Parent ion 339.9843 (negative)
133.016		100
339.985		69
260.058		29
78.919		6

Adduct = [M-H]-
Neutral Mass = 340.9912
Formula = C14H8BrN5O
Name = 3-bromo-N-(4-cyano-1H-pyrazol-5-yl)quinoline-2-carboxamide
Smiles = N#Cc1cn[nH]c1NC(=O)c1nc2ccccc2cc1Br
Instrument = Bruker timsTOF Pro 2
Collision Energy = 20 eV
Ccs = 169.8
